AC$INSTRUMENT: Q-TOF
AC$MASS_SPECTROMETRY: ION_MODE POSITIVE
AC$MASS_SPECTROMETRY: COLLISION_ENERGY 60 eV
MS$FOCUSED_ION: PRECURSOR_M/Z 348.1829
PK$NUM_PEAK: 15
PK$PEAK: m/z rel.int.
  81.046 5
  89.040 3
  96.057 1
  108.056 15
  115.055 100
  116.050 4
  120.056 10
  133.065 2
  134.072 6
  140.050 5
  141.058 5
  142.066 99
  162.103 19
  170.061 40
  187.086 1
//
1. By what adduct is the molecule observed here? [M+H]+
2. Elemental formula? C20H21N5O
3. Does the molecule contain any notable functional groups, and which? amide, benzene ring, pyridine, pyrrolidine
4. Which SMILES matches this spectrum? Cc1ccc2cc(C(=O)NCC3CCCN3c3cccnn3)ccc2n1
